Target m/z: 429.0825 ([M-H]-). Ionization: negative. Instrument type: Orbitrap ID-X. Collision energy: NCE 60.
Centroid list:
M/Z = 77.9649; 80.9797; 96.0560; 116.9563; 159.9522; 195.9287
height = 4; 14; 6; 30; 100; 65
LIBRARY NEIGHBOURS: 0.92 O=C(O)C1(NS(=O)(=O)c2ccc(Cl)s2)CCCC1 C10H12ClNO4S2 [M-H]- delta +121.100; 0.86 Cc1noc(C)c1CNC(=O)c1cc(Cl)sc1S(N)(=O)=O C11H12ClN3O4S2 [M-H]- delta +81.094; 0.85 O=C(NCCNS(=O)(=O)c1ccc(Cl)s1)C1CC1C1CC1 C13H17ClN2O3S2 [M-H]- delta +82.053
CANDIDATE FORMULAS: C17H23ClN4O3S2 (-0.5 ppm), C14H17F2N8O2PS (-0.7 ppm), C15H19FN6O4S2 (+1.1 ppm), C10H19F5N6O3S2 (+4.1 ppm), C13H16F2N10OS2 (-4.7 ppm); 154 CHNOPSFCl formulas within 5 ppm
FORMULA: C17H23ClN4O3S2
FRAGMENTS: 77.9649 NO2S-
SMILES: Cc1cc(NC(=O)C2CCN(S(=O)(=O)c3ccc(Cl)s3)CC2)n(C(C)C)n1
